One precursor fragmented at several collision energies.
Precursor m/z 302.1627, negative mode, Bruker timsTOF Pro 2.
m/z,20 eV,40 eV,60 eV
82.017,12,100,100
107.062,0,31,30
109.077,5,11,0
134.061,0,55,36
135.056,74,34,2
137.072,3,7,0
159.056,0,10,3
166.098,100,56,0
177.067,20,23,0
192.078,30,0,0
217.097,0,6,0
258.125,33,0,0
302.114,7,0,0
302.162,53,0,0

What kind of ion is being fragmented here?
[M-H]-
Fragmentation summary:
192.078 C9H10N3O2-, 177.067 C9H9N2O2-, 166.098 C8H12N3O-, 159.056 C9H7N2O-, 135.056 C7H7N2O-, 134.061 C8H8NO-, 109.077 C6H9N2-, 107.062 C6H7N2-
Formula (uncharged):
C15H21N5O2
Structure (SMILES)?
Cc1cc(CC(=O)NC2CCCC2Oc2cn[nH]c2)n(C)n1
Any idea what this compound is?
2-(1,3-dimethyl-1H-pyrazol-5-yl)-N-[(1S,2R)-2-(1H-pyrazol-4-yloxy)cyclopentyl]acetamide
